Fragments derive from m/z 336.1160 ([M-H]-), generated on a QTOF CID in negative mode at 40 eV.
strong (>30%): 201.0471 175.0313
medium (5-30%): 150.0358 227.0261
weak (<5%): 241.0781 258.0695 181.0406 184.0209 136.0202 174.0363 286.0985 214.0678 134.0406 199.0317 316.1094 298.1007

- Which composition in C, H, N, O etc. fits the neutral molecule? C16H17F2N3O3
- Annotated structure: CC(CO)N(C)C(=O)Nc1ccnc(Oc2ccc(F)cc2F)c1
